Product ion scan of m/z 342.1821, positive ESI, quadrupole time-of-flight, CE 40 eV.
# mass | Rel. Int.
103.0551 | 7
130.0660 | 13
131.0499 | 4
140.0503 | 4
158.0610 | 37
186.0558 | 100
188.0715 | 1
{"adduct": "[M+H]+", "formula": "C19H23N3O3", "rdbe": "10", "smiles": "CCC(=O)NC1CCCN(C(=O)c2ccc(-c3ccco3)nc2C)C1"}
